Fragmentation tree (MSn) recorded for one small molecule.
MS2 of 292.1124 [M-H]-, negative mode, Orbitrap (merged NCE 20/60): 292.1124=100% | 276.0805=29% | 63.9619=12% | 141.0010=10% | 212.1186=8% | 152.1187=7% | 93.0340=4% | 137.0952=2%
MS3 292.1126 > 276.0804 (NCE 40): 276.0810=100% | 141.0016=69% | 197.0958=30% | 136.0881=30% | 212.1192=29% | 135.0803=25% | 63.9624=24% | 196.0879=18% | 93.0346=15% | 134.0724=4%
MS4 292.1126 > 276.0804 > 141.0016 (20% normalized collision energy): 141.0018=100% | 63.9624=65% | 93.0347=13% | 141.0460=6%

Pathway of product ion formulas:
C14H18N3O2S- -(CH4)-> C13H14N3O2S- -(C7H9N3)-> C6H5O2S-
Formula: C14H19N3O2S
Smiles: Cn1nc(C(C)(C)C)cc1NS(=O)(=O)c1ccccc1
